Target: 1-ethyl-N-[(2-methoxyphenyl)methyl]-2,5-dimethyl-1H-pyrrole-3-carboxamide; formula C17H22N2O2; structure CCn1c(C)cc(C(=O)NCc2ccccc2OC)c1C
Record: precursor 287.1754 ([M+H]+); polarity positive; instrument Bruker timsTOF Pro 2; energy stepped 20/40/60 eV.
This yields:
150.092 (100)
91.055 (29)
124.113 (11)
122.061 (11)
121.065 (10)
94.066 (4)
287.176 (4)
96.081 (3)
